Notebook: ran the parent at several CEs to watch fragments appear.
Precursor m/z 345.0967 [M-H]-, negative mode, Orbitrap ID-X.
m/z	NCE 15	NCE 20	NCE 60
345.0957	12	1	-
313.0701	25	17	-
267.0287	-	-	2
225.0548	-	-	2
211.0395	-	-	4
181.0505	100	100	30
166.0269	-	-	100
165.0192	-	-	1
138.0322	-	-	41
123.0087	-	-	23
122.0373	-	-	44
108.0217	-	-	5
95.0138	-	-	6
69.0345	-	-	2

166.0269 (C8H6O4-) becomes the base peak at high energy, while 181.0505 (C9H9O4-) holds that role at low energy.
Question: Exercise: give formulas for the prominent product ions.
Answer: 313.0701 C17H13O6-; 181.0505 C9H9O4-; 166.0269 C8H6O4-; 138.0322 C7H6O3-; 122.0373 C7H6O2-
Question: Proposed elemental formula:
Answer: C18H18O7
Question: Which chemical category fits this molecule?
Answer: Benzophenones
Question: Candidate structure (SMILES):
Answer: COC(=O)c1cc(O)cc(OC)c1C(=O)c1c(O)cc(C)cc1OC
Question: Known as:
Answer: Monomethylsulochrin
